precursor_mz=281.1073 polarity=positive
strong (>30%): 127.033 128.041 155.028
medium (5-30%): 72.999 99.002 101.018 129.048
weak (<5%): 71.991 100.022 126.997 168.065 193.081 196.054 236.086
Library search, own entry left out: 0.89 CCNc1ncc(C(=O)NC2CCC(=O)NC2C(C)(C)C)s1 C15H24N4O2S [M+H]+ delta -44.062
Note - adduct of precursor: [M+H]+
Exact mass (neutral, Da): 280.0994
Which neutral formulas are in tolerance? C9H17FN4O3S (-1.8 ppm), C12H16N4O2S (+2.2 ppm), C10H21N2O3PS (-3.7 ppm), C11H20O6S (+7.0 ppm); 28 CHNOPSFCl formulas within 10 ppm
Provide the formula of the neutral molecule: C12H16N4O2S
Which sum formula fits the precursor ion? C12H17N4O2S+
Top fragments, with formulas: 155.028 C6H7N2OS+, 129.048 C5H9N2S+, 128.041 C5H8N2S+, 127.033 C5H7N2S+, 101.018 C3H5N2S+
Top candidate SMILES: CCNc1ncc(C(=O)N2CC3CC2(C(N)=O)C3)s1
Instrument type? Bruker timsTOF Pro 2
Collision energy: 40 eV
CCS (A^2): 165.2
